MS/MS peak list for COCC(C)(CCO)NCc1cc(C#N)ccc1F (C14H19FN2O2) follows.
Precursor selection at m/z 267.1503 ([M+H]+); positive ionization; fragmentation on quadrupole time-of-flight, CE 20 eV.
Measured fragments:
big peaks [>30%]: 85.066	99.081	134.041	151.067	267.151 | mid-size peaks [5-30%]: 67.055	235.125 | small peaks [<5%]: 69.071	101.084	217.115
